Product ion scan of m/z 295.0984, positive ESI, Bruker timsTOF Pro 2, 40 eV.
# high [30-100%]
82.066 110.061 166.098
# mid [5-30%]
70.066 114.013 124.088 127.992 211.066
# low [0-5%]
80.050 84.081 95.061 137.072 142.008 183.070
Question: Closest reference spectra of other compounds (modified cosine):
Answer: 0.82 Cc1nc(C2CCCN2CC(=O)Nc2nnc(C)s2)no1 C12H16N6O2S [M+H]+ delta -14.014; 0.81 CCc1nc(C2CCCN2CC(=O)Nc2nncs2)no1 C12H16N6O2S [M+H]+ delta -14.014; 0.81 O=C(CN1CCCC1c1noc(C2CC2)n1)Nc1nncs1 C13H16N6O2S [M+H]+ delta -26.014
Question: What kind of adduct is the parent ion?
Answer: [M+H]+
Question: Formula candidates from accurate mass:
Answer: C8H15FN6O3S (+0.3 ppm), C9H19N4O3PS (-1.4 ppm), C11H14N6O2S (+4.2 ppm), C8H18ClF3N4S (+6.3 ppm); 42 CHNOPSFCl formulas within 10 ppm
Question: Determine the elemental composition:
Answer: C11H14N6O2S
Question: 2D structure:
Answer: s1cnnc1NC(=O)CN1CCCC1c1noc(C)n1
